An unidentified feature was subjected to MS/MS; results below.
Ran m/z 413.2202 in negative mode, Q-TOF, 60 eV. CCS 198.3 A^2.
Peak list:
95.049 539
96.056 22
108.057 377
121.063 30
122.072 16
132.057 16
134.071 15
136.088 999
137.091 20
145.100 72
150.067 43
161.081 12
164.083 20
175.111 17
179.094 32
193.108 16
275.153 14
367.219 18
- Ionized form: [M+HCOO]-
- Molecular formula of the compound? C21H28N4O2
- Report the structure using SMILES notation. Cc1ccccc1C1(CNC(=O)C2CCc3nnc(C)n3C2)CCOCC1
